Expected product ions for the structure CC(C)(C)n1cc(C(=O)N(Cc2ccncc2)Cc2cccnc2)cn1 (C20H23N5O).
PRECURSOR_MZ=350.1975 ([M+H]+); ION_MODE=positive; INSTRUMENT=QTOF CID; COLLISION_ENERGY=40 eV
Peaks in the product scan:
strong (>30%): 107.061 [C6H7N2+]
medium (5-30%): 95.024 [C4H3N2O+] 202.085 [C10H10N4O+] 294.135 [C16H16N5O+] 258.148 [C14H18N4O+] 151.087 [C8H11N2O+] 134.048 198.103 [C12H12N3+]
weak (<5%): 80.049 [C5H6N+] 92.050 [C6H6N+] 94.065 [C6H8N+] 106.053 [C6H6N2+]
